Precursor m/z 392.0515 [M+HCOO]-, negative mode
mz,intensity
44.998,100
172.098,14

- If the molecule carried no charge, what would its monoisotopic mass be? 347.0532
- Elemental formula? C14H19BrFNO3
- What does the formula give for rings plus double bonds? 5
- Putative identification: (3R,5S)-1-[2-(4-bromo-2-fluorophenyl)-2-hydroxypropyl]-5-(hydroxymethyl)pyrrolidin-3-ol
- Identify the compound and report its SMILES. OCC1CC(O)CN1CC(C)(O)c1ccc(Br)cc1F
- MS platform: Orbitrap ID-X
- Which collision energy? NCE 20
